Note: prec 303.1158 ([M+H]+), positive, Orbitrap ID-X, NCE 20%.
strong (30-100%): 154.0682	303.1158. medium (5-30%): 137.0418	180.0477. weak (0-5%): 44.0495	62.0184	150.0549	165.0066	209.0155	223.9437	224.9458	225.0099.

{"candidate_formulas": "C16H18N2O2S (-1.2 ppm), C14H12F2N6 (-2.1 ppm), C11H21F2O5P (-3.1 ppm), C18H19ClO2 (+3.9 ppm); 24 CHNOPSFCl formulas within 5 ppm", "formula": "C16H18N2O2S", "fragments": "180.0477 C9H10NOS+, 154.0682 C8H12NS+, 137.0418 C8H9S+", "smiles": "COc1cccc(NC(=O)N2CCC(c3cccs3)C2)c1"}
